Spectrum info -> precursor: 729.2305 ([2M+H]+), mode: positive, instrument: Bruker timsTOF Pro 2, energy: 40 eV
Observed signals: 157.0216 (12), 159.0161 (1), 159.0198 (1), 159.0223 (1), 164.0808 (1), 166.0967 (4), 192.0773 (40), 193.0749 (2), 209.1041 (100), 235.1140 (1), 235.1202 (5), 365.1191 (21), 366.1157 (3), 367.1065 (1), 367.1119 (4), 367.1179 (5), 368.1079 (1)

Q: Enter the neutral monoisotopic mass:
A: 364.1102
Q: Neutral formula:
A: C17H18ClFN4O2
Q: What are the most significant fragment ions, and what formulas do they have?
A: 192.0773 C9H10N3O2+, 166.0967 C8H12N3O+
Q: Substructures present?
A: urea, benzene ring, pyrimidine, aryl fluoride, aryl chloride
Q: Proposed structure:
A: CC(NC(=O)N1CCc2c(ncn(C)c2=O)C1)c1ccc(F)cc1Cl
